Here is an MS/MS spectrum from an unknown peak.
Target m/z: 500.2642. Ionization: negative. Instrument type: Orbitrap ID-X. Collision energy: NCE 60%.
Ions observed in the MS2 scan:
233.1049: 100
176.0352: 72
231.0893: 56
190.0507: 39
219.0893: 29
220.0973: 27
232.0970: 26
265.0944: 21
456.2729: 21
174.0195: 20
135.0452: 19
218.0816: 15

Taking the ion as [M-H]-, the neutral mass is 500.2642 + 1.0073 = 501.2715 Da.
With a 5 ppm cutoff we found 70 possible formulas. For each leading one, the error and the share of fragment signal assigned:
C22H40N5O6P -0.3 ppm, 100%
C21H36FN7O6 +0.7 ppm, 100%
C28H39NO7 -2.3 ppm, 100%
C26H38F3NO5 +2.5 ppm, 100%
Rather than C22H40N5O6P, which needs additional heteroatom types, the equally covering C28H39NO7 is selected (-2.3 ppm, RDBE 10).
Fragments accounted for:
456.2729 C27H38NO5-, loss of carbon dioxide (CO2)
265.0944 C13H15NO5-, loss of C15H23O2
232.0970 C13H14NO3-, loss of C15H24O4
220.0973 C12H14NO3-, loss of C16H24O4
190.0507 C10H8NO3-, loss of C18H30O4
176.0352 C9H6NO3-, loss of C19H32O4
174.0195 C9H4NO3-, loss of C19H34O4
The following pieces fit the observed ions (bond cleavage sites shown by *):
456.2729 *C(C(C)C)N1Cc2c(cc(O)c3c2OC2(C3)C(C)CCC3C(C)(C)C(O)C(O)CC32C)C1=O
265.0944 *Oc1c(*)c(O)cc2c1CN(C(C(=O)O)C(C)C)C2=O
We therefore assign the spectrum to CC(C)C(C(=O)O)N1Cc2c(cc(O)c3c2OC2(C3)C(C)CCC3C(C)(C)C(O)C(O)CC32C)C1=O, a compound of formula C28H39NO7.
Biosynthetic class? Terpenoids; Pseudoalkaloids; Isoindole alkaloids
Occurrence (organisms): Stachybotrys chartarum
